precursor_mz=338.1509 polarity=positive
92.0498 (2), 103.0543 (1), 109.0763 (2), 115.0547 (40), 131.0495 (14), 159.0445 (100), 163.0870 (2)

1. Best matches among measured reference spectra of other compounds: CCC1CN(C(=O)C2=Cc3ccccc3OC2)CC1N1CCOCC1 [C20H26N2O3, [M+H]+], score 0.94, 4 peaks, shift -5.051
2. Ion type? [M+H]+
3. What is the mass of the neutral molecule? 337.1426
4. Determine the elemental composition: C19H19N3O3
5. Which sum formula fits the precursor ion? C19H20N3O3+
6. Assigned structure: O=C(CCNC(=O)C1=Cc2ccccc2OC1)NCc1ccncc1
7. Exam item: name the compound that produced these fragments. 3-[(2H-chromen-3-yl)formamido]-N-[(pyridin-4-yl)methyl]propanamide
8. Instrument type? Bruker timsTOF Pro 2
9. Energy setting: 40 eV
10. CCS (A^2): 169.6
